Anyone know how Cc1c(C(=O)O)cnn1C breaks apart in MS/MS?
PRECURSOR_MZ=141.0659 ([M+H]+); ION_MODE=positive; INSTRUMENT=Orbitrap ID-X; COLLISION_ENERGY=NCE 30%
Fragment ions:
42.0337 [0.05]
56.0492 [0.52]
70.0648 [0.07]
95.0600 [0.03]
97.0756 [1.00]
98.0596 [0.02]
123.0549 [0.12]
141.0655 [0.57]
